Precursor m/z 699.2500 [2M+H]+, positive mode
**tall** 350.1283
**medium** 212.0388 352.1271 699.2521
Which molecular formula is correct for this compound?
C15H19N5O3S
What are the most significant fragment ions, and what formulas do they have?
350.1283 C15H20N5O3S+
Which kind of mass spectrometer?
Bruker timsTOF Pro 2
Which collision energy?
20/40/60 eV combined
Collision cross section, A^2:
240.4
